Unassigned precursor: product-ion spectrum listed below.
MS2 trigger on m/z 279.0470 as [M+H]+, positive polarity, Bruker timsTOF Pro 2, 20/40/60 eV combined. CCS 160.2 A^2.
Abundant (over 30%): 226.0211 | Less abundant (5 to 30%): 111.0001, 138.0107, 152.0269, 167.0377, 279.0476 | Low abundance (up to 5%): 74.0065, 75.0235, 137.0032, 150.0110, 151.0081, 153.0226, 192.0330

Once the [M+H]+ adduct is accounted for, M = 279.0470 - 1.0073 = 278.0397 Da.
The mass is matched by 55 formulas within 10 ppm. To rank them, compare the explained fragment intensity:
C9H14N2O4S2 +0.8 ppm, 100%
C12H11ClN4S +1.5 ppm, 100%
C10H10N6S2 -4.0 ppm, 100%
Tie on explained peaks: C12H11ClN4S vs C10H10N6S2. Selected C12H11ClN4S at +1.5 ppm, RDBE 9.
Interpretation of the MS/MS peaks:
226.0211 C9H9ClN3S+, loss of C3H3N
192.0330 C9H7ClN3+, loss of C3H5NS
153.0226 C5H5N4S+, loss of C7H7Cl
152.0269 C6H6N3S+, loss of C6H6ClN
111.0001 C6H4Cl+, loss of C6H8N4S
Annotation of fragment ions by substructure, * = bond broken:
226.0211 *Sc1nnc(-c2ccc(Cl)cc2)n1C
192.0330 *c1nnc(-c2ccc(Cl)cc2)n1C
153.0226 *c1nnc(SCCC#N)n1*
111.0001 *c1ccc(Cl)cc1
These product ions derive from Cn1c(SCCC#N)nnc1-c1ccc(Cl)cc1, molecular formula C12H11ClN4S.
